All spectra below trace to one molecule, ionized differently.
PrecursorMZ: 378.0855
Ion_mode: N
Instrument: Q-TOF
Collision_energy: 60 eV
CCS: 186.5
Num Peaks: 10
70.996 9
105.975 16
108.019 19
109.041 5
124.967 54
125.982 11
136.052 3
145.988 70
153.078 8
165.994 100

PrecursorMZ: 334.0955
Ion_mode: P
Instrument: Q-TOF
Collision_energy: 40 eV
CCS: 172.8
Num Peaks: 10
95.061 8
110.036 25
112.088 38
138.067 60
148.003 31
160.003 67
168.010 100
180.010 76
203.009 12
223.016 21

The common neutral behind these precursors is 333.0873 from 378.0855 as [M+HCOO]-, 333.0882 from 334.0955 as [M+H]+.
- Molecular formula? C12H14F3N5OS
- Major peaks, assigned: from the [M+HCOO]- precursor, 165.994 C5H3F3NS-, 145.988 C5H2F2NS-, 125.982 C5HFNS-, 108.019 C4H2N3O-, 105.975 C5NS-
- Suggested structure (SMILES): CCn1cc(NC(=O)NCCc2nc(C(F)(F)F)cs2)cn1
